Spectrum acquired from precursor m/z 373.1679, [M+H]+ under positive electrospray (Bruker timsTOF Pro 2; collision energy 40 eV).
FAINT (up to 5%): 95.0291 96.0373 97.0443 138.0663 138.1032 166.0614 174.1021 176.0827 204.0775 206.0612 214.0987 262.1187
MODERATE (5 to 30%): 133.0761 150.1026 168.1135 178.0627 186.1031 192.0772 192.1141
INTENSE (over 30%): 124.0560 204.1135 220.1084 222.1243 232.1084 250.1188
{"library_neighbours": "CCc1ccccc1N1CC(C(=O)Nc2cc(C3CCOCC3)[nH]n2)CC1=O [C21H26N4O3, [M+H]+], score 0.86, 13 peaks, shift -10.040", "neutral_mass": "372.1598", "candidate_formulas": "C18H29Cl2F3 (+2.1 ppm), C19H21FN4O3 (+2.3 ppm), C15H17FN10O (+9.5 ppm); 82 CHNOPSFCl formulas within 10 ppm", "formula": "C19H21FN4O3", "fragments": "232.1084 C12H14N3O2+, 204.1135 C11H14N3O+, 124.0560 C7H7FN+", "smiles": "O=C(Nc1cc(C2CCOCC2)[nH]n1)C1CC(=O)N(c2ccc(F)cc2)C1", "name": "1-(4-fluorophenyl)-N-[5-(oxan-4-yl)-1H-pyrazol-3-yl]-5-oxopyrrolidine-3-carboxamide"}
